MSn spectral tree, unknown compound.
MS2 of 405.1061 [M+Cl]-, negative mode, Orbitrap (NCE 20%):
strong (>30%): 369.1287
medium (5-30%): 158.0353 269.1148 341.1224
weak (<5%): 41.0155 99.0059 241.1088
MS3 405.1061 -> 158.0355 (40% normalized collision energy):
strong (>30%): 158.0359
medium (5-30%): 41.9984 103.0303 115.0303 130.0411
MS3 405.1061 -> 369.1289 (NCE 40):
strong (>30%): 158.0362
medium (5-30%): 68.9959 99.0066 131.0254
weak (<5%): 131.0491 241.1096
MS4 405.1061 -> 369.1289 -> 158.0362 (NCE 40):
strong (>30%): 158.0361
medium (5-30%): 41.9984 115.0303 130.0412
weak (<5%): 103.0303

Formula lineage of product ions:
C15H17ClF3N6O2- -(ClH)-> C15H16F3N6O2-
1. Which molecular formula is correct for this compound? C15H17F3N6O2
2. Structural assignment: O=C(Nc1ccc(-n2cnnn2)cc1)N1CCCC(OCC(F)(F)F)C1
